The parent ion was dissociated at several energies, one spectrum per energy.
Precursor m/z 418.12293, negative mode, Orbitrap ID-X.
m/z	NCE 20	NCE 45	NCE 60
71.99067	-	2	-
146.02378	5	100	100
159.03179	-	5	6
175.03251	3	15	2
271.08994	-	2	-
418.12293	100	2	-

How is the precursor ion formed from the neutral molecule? [M-H]-. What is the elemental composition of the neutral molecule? C23H21N3O3S. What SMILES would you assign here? CC(C)CC(C(=O)Nc1nc(-c2ccccc2)cs1)N1C(=O)c2ccccc2C1=O.
